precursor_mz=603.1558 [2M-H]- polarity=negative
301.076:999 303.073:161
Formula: C16H15ClN2O2
Instrument: Bruker timsTOF Pro 2
Collision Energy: 20 eV
Ccs: 226.3
